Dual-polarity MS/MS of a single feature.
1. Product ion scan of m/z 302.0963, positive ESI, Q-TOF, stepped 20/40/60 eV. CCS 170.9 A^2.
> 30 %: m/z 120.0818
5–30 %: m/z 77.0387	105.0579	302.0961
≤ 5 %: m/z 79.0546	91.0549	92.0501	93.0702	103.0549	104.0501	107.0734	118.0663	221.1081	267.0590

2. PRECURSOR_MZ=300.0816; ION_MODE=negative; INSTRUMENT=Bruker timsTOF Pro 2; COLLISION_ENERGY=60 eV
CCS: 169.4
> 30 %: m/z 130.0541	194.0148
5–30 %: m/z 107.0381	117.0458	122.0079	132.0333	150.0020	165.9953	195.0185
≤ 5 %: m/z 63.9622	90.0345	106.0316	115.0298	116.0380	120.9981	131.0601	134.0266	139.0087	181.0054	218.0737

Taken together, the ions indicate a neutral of 301.0890 from 302.0963 as [M+H]+, 301.0889 from 300.0816 as [M-H]-.
{"formula": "C15H15N3O2S", "fragments": "from the [M-H]- precursor, 194.0148 C8H6N2O2S-; 165.9953 C7H4NO2S-; 150.0020 C7H4NOS-; 130.0541 C8H6N2-; 117.0458 C7H5N2-", "smiles": "CN(CC1=Nc2ccccc2S(=O)(=O)N1)c1ccccc1"}
